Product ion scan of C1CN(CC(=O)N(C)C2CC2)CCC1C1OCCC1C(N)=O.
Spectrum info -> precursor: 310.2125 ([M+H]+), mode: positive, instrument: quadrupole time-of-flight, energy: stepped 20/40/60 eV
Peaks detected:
abundant [above 30% of base peak]: 211.145 [C11H19N2O2+],310.213 [C16H28N3O3+]. less abundant [5-30%]: 166.124 [C10H16NO+],168.140 [C10H18NO+],194.118 [C11H16NO2+]. low abundance [below 5%]: 91.055 [C7H7+],96.082 [C6H10N+],108.081 [C7H10N+],135.081 [C9H11O+],148.113 [C10H14N+],176.108 [C11H14NO+],193.134 [C11H17N2O+].
Ion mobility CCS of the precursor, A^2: 178.7
